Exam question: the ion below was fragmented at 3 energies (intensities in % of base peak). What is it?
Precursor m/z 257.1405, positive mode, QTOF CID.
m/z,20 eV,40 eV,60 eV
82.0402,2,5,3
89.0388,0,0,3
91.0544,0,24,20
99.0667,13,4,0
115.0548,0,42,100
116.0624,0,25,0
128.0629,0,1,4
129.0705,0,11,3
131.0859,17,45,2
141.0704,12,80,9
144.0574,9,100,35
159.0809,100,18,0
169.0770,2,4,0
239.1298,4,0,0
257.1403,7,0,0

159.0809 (C11H11O+) rules the low-energy spectrum, and 115.0548 (C9H7+) rules the high-energy one.
adduct: [M+H]+
fragments: 159.0809 C11H11O+, 141.0704 C11H9+, 131.0859 C10H11+, 129.0705 C10H9+, 116.0624 C9H8+, 115.0548 C9H7+, 99.0667 C3H7N4+, 91.0544 C7H7+
formula: C14H16N4O
smiles: Cc1ccccc1C1CC1C(=O)NCc1nnc[nH]1
name: 2-(2-methylphenyl)-N-[(4H-1,2,4-triazol-3-yl)methyl]cyclopropane-1-carboxamide
